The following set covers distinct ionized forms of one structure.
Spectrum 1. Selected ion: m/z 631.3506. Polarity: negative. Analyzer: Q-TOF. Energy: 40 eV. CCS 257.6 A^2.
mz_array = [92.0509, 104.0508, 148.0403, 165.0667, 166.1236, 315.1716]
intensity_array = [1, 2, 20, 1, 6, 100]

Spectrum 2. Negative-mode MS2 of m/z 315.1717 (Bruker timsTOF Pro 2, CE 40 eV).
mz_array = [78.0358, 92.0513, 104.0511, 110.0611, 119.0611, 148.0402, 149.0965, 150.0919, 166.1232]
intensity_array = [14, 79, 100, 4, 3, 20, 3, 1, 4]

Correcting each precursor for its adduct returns 316.1789 from 631.3506 as [2M-H]-; 316.1790 from 315.1717 as [M-H]-.
formula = C18H24N2O3
fragments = from the [2M-H]- precursor, 315.1716 C18H23N2O3-, 166.1236 C10H16NO-, 148.0403 C8H6NO2-
smiles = C(=O)(O)C(Cc1ccncc1)NC(=O)C1C(C=C(C)C)C1(C)C
